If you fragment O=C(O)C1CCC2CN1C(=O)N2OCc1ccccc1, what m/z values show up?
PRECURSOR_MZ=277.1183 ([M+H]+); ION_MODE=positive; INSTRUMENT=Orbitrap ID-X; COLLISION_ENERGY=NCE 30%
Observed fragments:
# m/z,интенсивность (%),отнесение
79.054,9.1,C6H7+
80.049,3.9,C5H6N+
81.057,2.2,C5H7N+
82.065,9.7,C5H8N+
91.054,100.0,C7H7+
95.049,3.0,C6H7O+
107.049,4.4,C7H7O+
125.071,13.3,C6H9N2O+
128.070,8.5,C6H10NO2+
170.069,13.0,C7H10N2O3+
